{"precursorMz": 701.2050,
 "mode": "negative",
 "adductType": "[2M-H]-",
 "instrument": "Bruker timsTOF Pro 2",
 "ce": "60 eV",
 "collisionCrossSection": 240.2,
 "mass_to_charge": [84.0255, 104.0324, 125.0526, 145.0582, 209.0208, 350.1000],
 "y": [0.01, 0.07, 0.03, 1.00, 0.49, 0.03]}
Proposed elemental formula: C13H19F2N3O4S. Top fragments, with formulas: 145.0582 C6H7F2N2-, 125.0526 C6H6FN2-. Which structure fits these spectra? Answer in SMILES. C1CC(C)C(C(=O)O)N(S(=O)(=O)c2c(C(F)F)c(C)nn2C)C1.
